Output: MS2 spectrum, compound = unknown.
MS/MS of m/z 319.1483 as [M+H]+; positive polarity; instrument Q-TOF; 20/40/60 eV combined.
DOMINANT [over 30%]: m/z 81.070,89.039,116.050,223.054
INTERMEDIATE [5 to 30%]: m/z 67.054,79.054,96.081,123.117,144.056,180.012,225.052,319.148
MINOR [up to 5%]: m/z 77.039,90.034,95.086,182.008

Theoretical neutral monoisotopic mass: 318.1402
Precursor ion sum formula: C17H23N2O2S+
Formula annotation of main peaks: 223.054 C10H11N2O2S+, 116.050 C8H6N+, 81.070 C6H9+
Fragment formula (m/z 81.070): C6H9+
Single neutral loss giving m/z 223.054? C7H12
Which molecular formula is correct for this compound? C17H22N2O2S
Sum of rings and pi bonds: 8
Which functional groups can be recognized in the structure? nitrile, sulfonamide, benzene ring, pyrrolidine
Can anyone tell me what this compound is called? 4-methyl-3-[(2-methyl-octahydro-1H-indol-1-yl)sulfonyl]benzonitrile
Propose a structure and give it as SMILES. Cc1ccc(C#N)cc1S(=O)(=O)N1C(C)CC2CCCCC21
